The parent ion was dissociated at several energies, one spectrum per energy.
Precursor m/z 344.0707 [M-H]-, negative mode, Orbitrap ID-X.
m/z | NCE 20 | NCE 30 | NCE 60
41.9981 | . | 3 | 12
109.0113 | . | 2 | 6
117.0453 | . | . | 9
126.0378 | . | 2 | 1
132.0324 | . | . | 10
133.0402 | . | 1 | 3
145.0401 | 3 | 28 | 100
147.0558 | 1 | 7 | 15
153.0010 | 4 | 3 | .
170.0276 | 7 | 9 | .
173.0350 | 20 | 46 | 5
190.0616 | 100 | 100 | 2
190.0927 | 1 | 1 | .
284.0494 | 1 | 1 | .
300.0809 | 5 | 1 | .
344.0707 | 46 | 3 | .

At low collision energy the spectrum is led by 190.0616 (C9H8N3O2-); at high energy, 145.0401 (C8H5N2O-) takes over.
MS2 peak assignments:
190.0616 C9H8N3O2-, 173.0350 C9H5N2O2-, 147.0558 C8H7N2O-, 145.0401 C8H5N2O-, 41.9981 CNO-
What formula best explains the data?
C16H15N3O4S
Proposed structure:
O=C(O)CC(NC(=O)Cn1c(=O)[nH]c2ccccc21)c1cccs1
